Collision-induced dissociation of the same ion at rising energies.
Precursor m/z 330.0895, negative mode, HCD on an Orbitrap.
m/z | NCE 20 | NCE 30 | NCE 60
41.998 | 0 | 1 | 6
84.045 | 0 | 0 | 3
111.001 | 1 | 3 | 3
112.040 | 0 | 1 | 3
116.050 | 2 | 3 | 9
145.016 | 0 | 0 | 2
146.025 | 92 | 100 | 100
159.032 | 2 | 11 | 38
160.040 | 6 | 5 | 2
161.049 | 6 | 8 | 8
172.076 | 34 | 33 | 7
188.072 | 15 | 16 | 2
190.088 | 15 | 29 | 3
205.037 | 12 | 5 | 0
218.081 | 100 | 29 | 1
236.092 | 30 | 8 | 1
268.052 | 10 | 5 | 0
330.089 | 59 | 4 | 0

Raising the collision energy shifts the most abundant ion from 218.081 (C12H12NO3-) to 146.025 (C8H4NO2-).
{"adduct": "[M-H]-", "fragments": "268.052 C16H11ClNO-, 218.081 C12H12NO3-, 190.088 C11H12NO2-, 188.072 C11H10NO2-, 172.076 C11H10NO-, 146.025 C8H4NO2-", "formula": "C18H18ClNO3", "smiles": "CCC(CO)NC(=O)c1ccccc1C(=O)c1ccc(Cl)cc1"}
